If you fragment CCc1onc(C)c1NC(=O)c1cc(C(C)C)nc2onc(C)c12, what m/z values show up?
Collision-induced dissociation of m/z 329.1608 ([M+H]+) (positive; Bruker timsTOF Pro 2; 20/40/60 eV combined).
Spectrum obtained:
176.094 34; 204.080 33; 205.090 28; 231.090 41; 232.107 60; 244.108 32; 245.115 27; 254.092 35; 257.093 37; 258.105 33; 260.140 85; 270.124 40; 272.103 51; 273.135 78; 288.134 55; 329.161 100
Collision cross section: 173.4
